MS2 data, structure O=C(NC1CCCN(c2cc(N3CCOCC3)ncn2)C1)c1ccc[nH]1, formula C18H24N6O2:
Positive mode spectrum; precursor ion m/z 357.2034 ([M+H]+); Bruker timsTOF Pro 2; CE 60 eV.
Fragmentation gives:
mass = 84.0815 94.0291 137.0713 149.0859 161.0824 163.0980 175.1000 181.1092 189.1139 191.0933 193.1090 203.1299 205.1091 219.1246 247.1558 264.1827
intensity = 4 16 13 4 3 3 6 5 3 4 59 5 4 77 100 5
